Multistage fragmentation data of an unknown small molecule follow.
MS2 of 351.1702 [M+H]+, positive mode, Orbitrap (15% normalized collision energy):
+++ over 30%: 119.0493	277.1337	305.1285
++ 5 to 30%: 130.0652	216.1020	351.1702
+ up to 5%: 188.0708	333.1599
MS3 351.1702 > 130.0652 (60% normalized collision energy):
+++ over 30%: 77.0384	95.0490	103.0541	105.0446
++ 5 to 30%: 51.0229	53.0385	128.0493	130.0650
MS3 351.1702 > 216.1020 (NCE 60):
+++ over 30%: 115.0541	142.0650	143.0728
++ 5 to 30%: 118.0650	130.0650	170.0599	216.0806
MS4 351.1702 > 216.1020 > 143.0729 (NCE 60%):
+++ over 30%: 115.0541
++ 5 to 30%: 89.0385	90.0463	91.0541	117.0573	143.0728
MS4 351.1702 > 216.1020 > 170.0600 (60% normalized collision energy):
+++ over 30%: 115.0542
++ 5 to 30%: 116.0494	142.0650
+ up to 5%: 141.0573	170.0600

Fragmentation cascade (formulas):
C21H23N2O3+ -(C12H15NO3)-> C9H8N+
C21H23N2O3+ -(C8H9NO)-> C13H14NO2+ -(C3H5O2)-> C10H9N+
C21H23N2O3+ -(C8H9NO)-> C13H14NO2+ -(C2H6O)-> C11H8NO+
Which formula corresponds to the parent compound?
C21H22N2O3
Molecule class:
Benzene and substituted derivatives / Benzoic acids and derivatives
Any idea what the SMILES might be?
C(=O)(OCC)C(Cc1c[nH]c2ccccc12)NC(=O)c1ccc(C)cc1
